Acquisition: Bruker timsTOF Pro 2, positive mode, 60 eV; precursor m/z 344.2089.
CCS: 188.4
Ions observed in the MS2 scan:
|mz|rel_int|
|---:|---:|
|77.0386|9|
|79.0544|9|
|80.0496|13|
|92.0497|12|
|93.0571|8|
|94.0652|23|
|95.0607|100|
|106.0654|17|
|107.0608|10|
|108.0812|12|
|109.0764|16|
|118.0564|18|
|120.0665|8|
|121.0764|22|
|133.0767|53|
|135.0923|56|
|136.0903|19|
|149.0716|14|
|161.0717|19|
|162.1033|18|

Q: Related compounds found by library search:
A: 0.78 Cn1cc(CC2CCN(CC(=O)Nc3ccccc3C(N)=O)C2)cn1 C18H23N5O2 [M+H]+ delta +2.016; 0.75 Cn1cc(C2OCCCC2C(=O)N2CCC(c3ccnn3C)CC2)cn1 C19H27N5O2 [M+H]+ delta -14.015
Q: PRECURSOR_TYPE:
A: [M+H]+
Q: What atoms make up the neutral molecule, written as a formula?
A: C18H25N5O2
Q: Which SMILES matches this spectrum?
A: N(C)C(=O)C1CN(Cc2noc3c2CCCC3)CC1c1cnn(C)c1
